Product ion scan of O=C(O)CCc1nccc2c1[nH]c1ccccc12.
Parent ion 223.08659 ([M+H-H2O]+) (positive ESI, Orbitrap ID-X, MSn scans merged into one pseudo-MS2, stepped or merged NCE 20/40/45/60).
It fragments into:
Peak m/z	I
77.03853	0.04
115.05422	0.26
126.04641	0.04
127.05425	0.09
128.04948	0.08
140.04951	0.08
145.06484	0.10
153.05734	0.06
154.06509	0.52
155.06035	0.17
167.06044	0.05
167.07303	0.04
179.06059	0.04
181.07613	1.00
195.09177	0.90
223.08692	0.76
